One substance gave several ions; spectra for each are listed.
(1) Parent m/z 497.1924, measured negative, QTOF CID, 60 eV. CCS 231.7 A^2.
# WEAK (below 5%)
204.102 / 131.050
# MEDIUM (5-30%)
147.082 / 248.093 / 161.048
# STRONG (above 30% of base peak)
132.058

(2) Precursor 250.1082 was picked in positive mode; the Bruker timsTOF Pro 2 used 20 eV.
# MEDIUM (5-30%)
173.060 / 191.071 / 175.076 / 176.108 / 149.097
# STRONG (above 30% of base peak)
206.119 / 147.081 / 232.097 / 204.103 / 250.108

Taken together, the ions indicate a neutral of 249.0998 from 497.1924 as [2M-H]-; 249.1009 from 250.1082 as [M+H]+.
formula	C13H15NO4
fragments	from the [2M-H]- precursor, 248.093 C13H14NO4-; 161.048 C9H7NO2-; 147.082 C10H11O-; 132.058 C9H8O-
smiles	COc1ccc(C2C(C(=O)O)CC(=O)N2C)cc1
